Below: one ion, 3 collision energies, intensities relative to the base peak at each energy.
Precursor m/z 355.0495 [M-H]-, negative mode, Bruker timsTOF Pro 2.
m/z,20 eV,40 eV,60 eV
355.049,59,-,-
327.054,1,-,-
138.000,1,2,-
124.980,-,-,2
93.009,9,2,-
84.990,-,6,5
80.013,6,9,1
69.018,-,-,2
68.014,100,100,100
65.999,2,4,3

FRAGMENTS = 68.014 C3H2NO-
FORMULA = C14H11F3N4O2S
SMILES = CC(Nc1nnc(-c2ccon2)s1)c1ccc(OC(F)(F)F)cc1
